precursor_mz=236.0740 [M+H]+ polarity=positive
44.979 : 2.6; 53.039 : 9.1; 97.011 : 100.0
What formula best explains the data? C12H13NO2S
Which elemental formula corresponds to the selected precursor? C12H14NO2S+
What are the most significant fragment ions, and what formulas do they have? 97.011 C5H5S+
What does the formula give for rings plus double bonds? 7
Which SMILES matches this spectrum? c1ccsc1Cn1c(C)cc(C(=O)O)c1C
Instrument: Orbitrap ID-X
Energy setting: 60% (normalized)
